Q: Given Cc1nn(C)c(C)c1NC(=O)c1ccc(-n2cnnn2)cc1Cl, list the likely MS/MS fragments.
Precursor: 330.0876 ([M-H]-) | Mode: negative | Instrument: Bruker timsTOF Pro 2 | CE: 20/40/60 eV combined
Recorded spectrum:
Major (> 30 %): 115.0305,151.0070,179.0132
Moderate (5–30 %): 149.9992,239.0937,251.0816,266.1052,302.0809,330.0875
Minor (≤ 5 %): 88.0187,150.0677,250.0726,275.0718
CCS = 180.7
